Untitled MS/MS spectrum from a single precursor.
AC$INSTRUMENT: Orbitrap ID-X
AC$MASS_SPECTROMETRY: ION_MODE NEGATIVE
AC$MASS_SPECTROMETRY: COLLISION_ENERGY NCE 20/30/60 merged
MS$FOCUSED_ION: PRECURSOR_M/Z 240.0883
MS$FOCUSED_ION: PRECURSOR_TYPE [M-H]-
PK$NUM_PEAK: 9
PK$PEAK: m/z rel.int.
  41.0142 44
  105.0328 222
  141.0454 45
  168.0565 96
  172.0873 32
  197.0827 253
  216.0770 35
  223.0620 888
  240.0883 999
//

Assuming [M-H]-, what neutral mass results? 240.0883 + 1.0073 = 241.0956 Da.
There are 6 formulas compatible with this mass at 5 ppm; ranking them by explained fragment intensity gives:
C12H11N5O -3.2 ppm, 98%
C8H16FNO6 -2.4 ppm, 71%
C12H19NS2 -1.3 ppm, 55%
C7H11F4N5 +2.1 ppm, 11%
C11H15NO5 +2.3 ppm, 0%
The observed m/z 105.0328 matches C5H3N3-, which is contained in C12H11N5O and absent from C8H16FNO6.
Formula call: C12H11N5O | -3.2 ppm | RDBE 10
My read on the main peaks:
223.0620 C12H7N4O-, loss of ammonia (H3N)
197.0827 C11H9N4-, loss of CHNO
105.0328 C5H3N3-, loss of C7H7N2O
Each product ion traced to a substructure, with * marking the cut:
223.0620 *c1nc(=O)c2[nH]cc(Cc3cccnc3)c2[nH]1
Confirmed: Nc1nc(=O)c2[nH]cc(Cc3cccnc3)c2[nH]1 (C12H11N5O).
Chemotaxonomic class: Organoheterocyclic compounds / Pyrrolopyrimidines
